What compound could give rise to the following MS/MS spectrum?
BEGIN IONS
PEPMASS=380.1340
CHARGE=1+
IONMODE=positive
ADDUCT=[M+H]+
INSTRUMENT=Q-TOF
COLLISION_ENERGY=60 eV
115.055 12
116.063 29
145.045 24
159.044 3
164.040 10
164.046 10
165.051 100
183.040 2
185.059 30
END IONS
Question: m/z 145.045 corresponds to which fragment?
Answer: C10H6F+
Question: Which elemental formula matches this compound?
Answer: C17H16F3N5O2
Question: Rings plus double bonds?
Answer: 11
Question: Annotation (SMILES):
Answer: NC(=O)c1cn(C2CN(C(=O)C3(c4cccc(C(F)(F)F)c4)CC3)C2)nn1
